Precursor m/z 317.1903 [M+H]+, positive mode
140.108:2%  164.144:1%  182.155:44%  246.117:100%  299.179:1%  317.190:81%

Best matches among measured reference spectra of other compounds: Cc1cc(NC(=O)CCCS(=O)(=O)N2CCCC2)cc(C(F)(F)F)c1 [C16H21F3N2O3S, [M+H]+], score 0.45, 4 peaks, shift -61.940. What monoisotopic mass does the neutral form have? 316.1821. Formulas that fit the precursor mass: C15H26ClFN4 (+0.1 ppm), C15H28N2O3S (+3.0 ppm), C16H21FN6 (+5.9 ppm), C12H26F2N2O5 (+6.5 ppm), C10H26F2N6OS (-8.4 ppm); 22 CHNOPSFCl formulas within 10 ppm. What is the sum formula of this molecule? C15H28N2O3S. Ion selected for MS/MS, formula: C15H29N2O3S+. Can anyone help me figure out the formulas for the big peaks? 246.117 C11H20NO3S+, 182.155 C11H20NO+. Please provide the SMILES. C=CCCC(O)CN1CCC(S(=O)(=O)N2CCCC2)CC1. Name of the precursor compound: 1-[4-(pyrrolidine-1-sulfonyl)piperidin-1-yl]hex-5-en-2-ol. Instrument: Bruker timsTOF Pro 2. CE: 20 eV. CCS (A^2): 175.7.
